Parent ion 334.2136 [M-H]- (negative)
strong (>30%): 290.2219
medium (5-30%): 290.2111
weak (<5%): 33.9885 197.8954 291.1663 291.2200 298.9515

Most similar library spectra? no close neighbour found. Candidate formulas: C18H29N3O3 (0.0 ppm), C16H34NO4P (-5.0 ppm), C14H33N5S2 (+9.4 ppm); 15 CHNOPSFCl formulas within 10 ppm. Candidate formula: C18H29N3O3. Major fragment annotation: 290.2219 C17H28N3O-. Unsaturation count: 6. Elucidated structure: O=C(N1CCN(CC2CCCCN2C)CC1)C1(C(=O)O)CC=CC1. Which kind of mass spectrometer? Bruker timsTOF Pro 2. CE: stepped 20/40/60 eV. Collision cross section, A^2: 199.0.
